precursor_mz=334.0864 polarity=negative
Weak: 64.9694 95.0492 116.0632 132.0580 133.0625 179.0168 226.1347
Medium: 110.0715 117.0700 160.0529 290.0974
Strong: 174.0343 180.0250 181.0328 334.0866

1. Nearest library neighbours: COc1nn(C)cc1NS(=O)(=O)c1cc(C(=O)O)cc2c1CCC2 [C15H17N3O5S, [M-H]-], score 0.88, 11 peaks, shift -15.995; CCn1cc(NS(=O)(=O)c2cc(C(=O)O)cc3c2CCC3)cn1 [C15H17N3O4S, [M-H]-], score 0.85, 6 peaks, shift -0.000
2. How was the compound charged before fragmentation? [M-H]-
3. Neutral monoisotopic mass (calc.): 335.0940
4. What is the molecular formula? C15H17N3O4S
5. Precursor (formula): C15H16N3O4S-
6. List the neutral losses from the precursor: CO2 (carbon dioxide) to 290.0974
7. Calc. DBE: 9
8. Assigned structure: CN(c1cnn(C)c1)S(=O)(=O)c1cc(C(=O)O)cc2c1CCC2
9. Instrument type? Bruker timsTOF Pro 2
10. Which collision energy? 20/40/60 eV combined
11. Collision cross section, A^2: 243.5
